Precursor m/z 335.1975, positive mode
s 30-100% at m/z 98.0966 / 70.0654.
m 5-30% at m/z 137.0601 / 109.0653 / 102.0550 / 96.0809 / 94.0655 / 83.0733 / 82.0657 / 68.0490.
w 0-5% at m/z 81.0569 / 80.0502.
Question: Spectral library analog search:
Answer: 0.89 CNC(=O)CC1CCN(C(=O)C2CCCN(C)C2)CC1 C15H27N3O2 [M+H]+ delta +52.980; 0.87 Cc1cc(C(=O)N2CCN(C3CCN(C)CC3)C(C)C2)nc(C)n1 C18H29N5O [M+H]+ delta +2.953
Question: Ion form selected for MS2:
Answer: [M+H]+
Question: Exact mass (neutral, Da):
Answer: 334.1893
Question: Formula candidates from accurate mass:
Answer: C19H22N6 (-1.1 ppm), C18H26N2O4 (+2.9 ppm), C16H28F2N2OS (+3.5 ppm); 28 CHNOPSFCl formulas within 10 ppm
Question: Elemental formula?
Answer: C18H26N2O4
Question: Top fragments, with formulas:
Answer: 137.0601 C8H9O2+; 102.0550 C4H8NO2+; 98.0966 C6H12N+; 96.0809 C6H10N+; 70.0654 C4H8N+
Question: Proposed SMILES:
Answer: COc1ccc2c(c1)OCCN(C(=O)COC1CCN(C)CC1)C2
Question: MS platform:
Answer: Bruker timsTOF Pro 2
Question: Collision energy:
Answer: 60 eV
Question: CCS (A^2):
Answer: 179.2
